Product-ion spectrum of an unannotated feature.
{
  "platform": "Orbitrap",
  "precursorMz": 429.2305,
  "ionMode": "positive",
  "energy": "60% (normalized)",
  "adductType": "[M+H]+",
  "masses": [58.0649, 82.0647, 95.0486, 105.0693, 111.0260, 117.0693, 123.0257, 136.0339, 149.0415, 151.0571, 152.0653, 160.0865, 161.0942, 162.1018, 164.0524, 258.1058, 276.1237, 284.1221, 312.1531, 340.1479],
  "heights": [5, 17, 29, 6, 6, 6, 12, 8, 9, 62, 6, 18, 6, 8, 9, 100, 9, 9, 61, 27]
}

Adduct [M+H]+ -> M = 429.2305 - 1.0073 = 428.2232 Da
Mass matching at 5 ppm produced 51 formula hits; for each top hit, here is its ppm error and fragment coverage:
C16H29FN10OS +0.4 ppm, 91%
C15H28N10O5 -2.8 ppm, 93%
C23H32N4O2S -3.2 ppm, 100%
C14H34FN8O2PS -3.5 ppm, 92%
Unlike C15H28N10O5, C23H32N4O2S can explain m/z 111.0260, namely as C6H7S+.
best_formula=C23H32N4O2S ppm_error=-3.2 rdbe=10
My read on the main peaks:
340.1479 C19H22N3OS+, loss of C4H11NO
312.1531 C18H22N3S+, loss of C5H11NO2
284.1221 C16H18N3S+, loss of C7H15NO2
258.1058 C14H16N3S+, loss of C9H17NO2
160.0865 C9H10N3+, loss of C14H23NO2S
151.0571 C9H11S+, loss of C14H22N4O2
149.0415 C9H9S+, loss of C14H24N4O2
95.0486 C6H7O+, loss of C17H26N4OS
82.0647 C5H8N+, loss of C18H25N3O2S
Which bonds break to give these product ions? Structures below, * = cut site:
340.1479 *C(=O)C1CCN(c2ccc(Sc3ccc(C(C)C)cc3)nn2)CC1
312.1531 *C1CCN(c2ccc(Sc3ccc(C(C)C)cc3)nn2)CC1
160.0865 *c1ccc(N2CCC(*)CC2)nn1
151.0571 *Sc1ccc(C(C)C)cc1
Verdict: N-(3-METHOXYPROPYL)-1-(6-{[4-(PROPAN-2-YL)PHENYL]SULFANYL}PYRIDAZIN-3-YL)PIPERIDINE-4-CARBOXAMIDE, formula C23H32N4O2S, SMILES COCCCNC(=O)C1CCN(c2ccc(Sc3ccc(C(C)C)cc3)nn2)CC1.
